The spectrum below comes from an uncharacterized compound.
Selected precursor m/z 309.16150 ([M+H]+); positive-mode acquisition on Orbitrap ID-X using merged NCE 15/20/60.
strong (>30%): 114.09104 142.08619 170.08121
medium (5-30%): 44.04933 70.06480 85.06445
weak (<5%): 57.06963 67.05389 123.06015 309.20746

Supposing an [M+H]+ ion, M works out to 309.16150 - 1.0073 = 308.1542 Da.
formula_candidates=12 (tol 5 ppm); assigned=C16H21FN2O3; error=+2.0 ppm; rdbe=7
Peak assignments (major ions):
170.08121 C8H12NO3+, loss of C8H10FN
142.08619 C7H12NO2+, loss of C9H10FNO
123.06015 C8H8F+, loss of C8H14N2O3
114.09104 C6H12NO+, loss of C10H10FNO2
85.06445 C5H9O+, loss of C11H13FN2O2
70.06480 C4H8N+, loss of C12H14FNO3
67.05389 C5H7+, loss of C11H15FN2O3
44.04933 C2H6N+, loss of C14H16FNO3
Assigned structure Cc1ccc(CNC(=O)CN2CCCCC(O)C2=O)cc1F; molecular formula C16H21FN2O3.
